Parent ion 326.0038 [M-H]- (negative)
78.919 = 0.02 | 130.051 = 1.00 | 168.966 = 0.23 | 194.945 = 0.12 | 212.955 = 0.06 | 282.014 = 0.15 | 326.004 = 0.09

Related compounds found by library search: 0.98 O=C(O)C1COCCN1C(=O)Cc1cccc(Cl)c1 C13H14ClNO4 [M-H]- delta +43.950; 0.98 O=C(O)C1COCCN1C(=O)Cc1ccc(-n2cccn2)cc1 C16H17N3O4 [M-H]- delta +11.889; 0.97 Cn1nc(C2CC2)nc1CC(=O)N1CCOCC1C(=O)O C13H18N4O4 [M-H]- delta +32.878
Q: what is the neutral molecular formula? C13H14BrNO4
Formula, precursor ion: C13H13BrNO4-
Compound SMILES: O=C(O)C1COCCN1C(=O)Cc1cccc(Br)c1
MS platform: Bruker timsTOF Pro 2
Which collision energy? 20 eV
CCS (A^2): 169.0
